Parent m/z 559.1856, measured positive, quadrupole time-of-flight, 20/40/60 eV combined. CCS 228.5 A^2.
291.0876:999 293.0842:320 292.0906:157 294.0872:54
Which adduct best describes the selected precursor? [2M+Na]+. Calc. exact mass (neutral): 268.0979. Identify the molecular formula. C13H17ClN2O2.
